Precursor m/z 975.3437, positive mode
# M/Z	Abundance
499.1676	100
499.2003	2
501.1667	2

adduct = [2M+Na]+
formula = C27H28N2O4S
instrument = Bruker timsTOF Pro 2
collision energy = 20/40/60 eV combined
ccs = 292.8
